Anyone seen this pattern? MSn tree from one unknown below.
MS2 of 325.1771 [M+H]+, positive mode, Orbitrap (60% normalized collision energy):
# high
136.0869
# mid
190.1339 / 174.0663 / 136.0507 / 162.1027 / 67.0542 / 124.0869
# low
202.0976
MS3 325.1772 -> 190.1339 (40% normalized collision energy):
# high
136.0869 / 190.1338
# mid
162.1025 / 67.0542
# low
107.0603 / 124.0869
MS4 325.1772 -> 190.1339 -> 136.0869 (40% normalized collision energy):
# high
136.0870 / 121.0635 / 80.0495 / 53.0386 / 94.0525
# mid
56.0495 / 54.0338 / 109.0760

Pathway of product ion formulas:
C17H21N6O+ -(C6H5N3O)-> C11H16N3+ -(C4H6)-> C7H10N3+
1. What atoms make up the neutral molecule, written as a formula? C17H20N6O
2. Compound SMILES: CCc1cc(N2CCC(n3c(=O)[nH]c4cccnc43)CC2)ncn1
